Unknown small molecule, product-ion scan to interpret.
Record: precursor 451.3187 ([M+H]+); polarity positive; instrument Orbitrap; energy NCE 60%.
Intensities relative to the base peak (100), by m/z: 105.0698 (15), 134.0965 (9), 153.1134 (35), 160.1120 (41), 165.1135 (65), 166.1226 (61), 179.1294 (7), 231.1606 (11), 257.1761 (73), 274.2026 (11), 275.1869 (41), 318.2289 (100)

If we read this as [M+H]+, the neutral should be 451.3187 - 1.0073 = 450.3114 Da.
A 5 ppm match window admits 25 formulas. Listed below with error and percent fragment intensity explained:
C23H39FN6O2 -1.0 ppm, 100%
C26H38N6O +1.6 ppm, 100%
C24H43N4O2P -2.1 ppm, 76%
C25H43ClN4O -2.5 ppm, 61%
C21H38F4N6 +4.5 ppm, 49%
Fragment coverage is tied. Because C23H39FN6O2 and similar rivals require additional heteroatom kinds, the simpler C26H38N6O is chosen (+1.6 ppm; RDBE 11).
Fragments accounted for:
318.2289 C17H28N5O+, loss of C9H11N
257.1761 C15H21N4+, loss of C11H18N2O
166.1226 C10H16NO+, loss of C16H23N5
165.1135 C8H13N4+, loss of C18H26N2O
160.1120 C11H14N+, loss of C15H25N5O
Conclusion: 3-{1-[6-(PROPYLAMINO)PYRIMIDIN-4-YL]PIPERIDIN-4-YL}-N-[2-(1,2,3,4-TETRAHYDROISOQUINOLIN-2-YL)ETHYL]PROPANAMIDE, C26H38N6O, CCCNc1cc(N2CCC(CCC(=O)NCCN3CCc4ccccc4C3)CC2)ncn1.
